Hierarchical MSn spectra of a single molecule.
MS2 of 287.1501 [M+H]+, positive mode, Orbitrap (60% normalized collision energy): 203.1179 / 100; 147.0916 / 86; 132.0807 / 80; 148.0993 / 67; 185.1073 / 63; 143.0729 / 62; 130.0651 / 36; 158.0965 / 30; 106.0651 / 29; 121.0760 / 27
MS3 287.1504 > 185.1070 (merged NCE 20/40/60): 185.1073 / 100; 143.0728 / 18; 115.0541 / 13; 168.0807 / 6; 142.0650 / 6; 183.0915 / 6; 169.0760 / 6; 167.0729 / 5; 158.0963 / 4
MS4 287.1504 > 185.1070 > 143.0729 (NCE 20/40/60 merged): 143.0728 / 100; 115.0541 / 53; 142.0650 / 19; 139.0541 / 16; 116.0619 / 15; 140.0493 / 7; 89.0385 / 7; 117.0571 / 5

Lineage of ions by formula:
C15H19N4O2+ -(C3H6N2O2)-> C12H13N2+ -(C2H4N)-> C10H9N+
Which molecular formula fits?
C15H18N4O2
Compound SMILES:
Cc1noc(C(C)Nc2ccc3c(c2)CCCC(=O)N3)n1
